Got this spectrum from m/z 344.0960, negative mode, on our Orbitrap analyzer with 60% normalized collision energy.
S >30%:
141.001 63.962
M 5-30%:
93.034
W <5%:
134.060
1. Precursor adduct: [M-H]-
2. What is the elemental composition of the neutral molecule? C18H19NO4S
3. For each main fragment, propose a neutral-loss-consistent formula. 63.962 O2S-
4. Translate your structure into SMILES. CC(=O)c1cccc(NC(=O)CCCS(=O)(=O)c2ccccc2)c1
5. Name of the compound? N-(3-acetylphenyl)-4-(benzenesulfonyl)butanamide
